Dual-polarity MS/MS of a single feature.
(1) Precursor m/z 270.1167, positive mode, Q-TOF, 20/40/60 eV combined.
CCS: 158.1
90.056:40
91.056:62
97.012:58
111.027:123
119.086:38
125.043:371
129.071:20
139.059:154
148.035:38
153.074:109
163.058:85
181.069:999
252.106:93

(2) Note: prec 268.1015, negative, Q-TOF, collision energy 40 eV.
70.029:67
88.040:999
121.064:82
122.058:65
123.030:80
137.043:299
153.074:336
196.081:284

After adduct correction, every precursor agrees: 269.1094 from 270.1167 as [M+H]+; 269.1088 from 268.1015 as [M-H]-.
Deduce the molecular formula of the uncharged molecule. C13H19NO3S. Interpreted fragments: from the [M+H]+ precursor, 181.069 C10H13OS+, 153.074 C9H13S+, 139.059 C8H11S+, 125.043 C7H9S+, 111.027 C6H7S+. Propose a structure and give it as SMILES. Cc1cc(CCCC(=O)NCCC(=O)O)c(C)s1.
